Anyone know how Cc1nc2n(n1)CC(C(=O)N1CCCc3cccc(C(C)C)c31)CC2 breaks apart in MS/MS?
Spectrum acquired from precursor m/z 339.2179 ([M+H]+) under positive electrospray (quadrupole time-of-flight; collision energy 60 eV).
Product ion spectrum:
106.0660 (390, C7H8N+), 110.0721 (622, C5H8N3+), 130.0661 (268, C9H8N+), 131.0736 (413, C9H9N+), 132.0813 (330, C9H10N+), 136.0877 (693, C7H10N3+), 144.0816 (326, C10H10N+), 146.0973 (999, C10H12N+), 156.0815 (291, C11H10N+), 160.0763 (310, C10H10NO+), 184.1129 (594, C13H14N+), 188.1079 (273, C12H14NO+)
